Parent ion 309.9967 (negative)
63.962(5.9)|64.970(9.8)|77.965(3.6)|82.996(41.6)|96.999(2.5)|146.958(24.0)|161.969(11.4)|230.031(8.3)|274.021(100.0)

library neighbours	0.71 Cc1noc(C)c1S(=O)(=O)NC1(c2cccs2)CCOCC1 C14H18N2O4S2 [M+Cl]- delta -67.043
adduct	[M+Cl]-
neutral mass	275.0286
formula	C10H13NO4S2
smiles	O=C(O)C1CCN(S(=O)(=O)c2cccs2)CC1
instrument	Orbitrap ID-X
collision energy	NCE 15/20/60 merged
